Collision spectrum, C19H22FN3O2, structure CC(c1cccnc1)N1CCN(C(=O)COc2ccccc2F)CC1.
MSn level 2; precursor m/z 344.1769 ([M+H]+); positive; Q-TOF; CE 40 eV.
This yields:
      m/z      相対強度
-------------------
 106.0654     100.0
 108.0811      40.2
 224.1185       8.8
  78.0340       6.6
 196.0774       6.3
 239.1193       6.1
  87.0919       5.1
 125.0397       5.1
  93.0576       4.9
  77.0387       4.5
  68.0497       4.4
  79.0543       4.1
  85.0521       3.2
  99.0918       3.1
  80.0494       2.9
  85.0759       2.5
